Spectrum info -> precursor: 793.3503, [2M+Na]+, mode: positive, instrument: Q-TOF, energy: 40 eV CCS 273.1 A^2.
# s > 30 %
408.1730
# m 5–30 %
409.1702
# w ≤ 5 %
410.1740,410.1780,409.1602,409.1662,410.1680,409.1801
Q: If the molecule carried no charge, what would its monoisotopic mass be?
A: 385.1824
Q: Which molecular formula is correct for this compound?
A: C21H27N3O2S
